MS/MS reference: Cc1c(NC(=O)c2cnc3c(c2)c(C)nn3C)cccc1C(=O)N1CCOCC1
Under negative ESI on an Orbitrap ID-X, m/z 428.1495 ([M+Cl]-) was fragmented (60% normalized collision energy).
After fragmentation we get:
# BIG PEAKS (> 30 %)
146.072 [C8H8N3-] 167.986
# MID-SIZE PEAKS (5–30 %)
41.998 [CNO-] 132.045 [C8H6NO-] 140.999 [C9HO2-] 176.036 208.018 245.094 [C13H13N2O3-] 301.019 302.027 374.163 [C21H20N5O2-]
# SMALL PEAKS (≤ 5 %)
120.046 122.025 153.011 193.043 236.049 392.172 [C21H22N5O3-]
